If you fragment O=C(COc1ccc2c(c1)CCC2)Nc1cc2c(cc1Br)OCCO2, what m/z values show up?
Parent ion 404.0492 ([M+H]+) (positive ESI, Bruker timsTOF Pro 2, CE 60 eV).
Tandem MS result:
164.071 : 100 <C9H10NO2+>; 117.070 : 58 <C9H9+>; 115.055 : 40 <C9H7+>; 91.054 : 37 <C7H7+>; 192.066 : 27 <C10H10NO3+>; 136.040 : 25; 135.032 : 21; 163.063 : 17 <C9H9NO2+>; 137.060 : 17 <C8H9O2+>; 119.086 : 14 <C9H11+>; 107.037 : 12; 147.081 : 11 <C10H11O+>
